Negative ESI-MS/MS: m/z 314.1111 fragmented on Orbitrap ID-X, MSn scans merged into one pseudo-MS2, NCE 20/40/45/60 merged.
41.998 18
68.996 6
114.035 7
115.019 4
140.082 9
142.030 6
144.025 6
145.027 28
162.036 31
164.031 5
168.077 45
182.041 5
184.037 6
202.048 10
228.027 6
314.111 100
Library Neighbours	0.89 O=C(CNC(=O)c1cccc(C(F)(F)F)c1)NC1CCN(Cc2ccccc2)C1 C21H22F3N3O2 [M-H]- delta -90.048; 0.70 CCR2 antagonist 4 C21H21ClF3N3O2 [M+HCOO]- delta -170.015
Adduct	[M-H]-
Neutral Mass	315.1195
Candidate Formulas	C11H23ClFN3O2S (+0.1 ppm), C9H19F2N5O3S (+2.3 ppm), C14H16F3N3O2 (-3.4 ppm), C13H24Cl2FNO2 (+5.0 ppm); 22 CHNOPSFCl formulas within 5 ppm
Formula	C14H16F3N3O2
Fragments	168.077 C7H10N3O2-, 162.036 C9H5FNO-, 145.027 C7H4F3-, 140.082 C6H10N3O-, 41.998 CNO-
Smiles	C1(NC(=O)CNC(=O)c2cccc(C(F)(F)F)c2)CCNC1
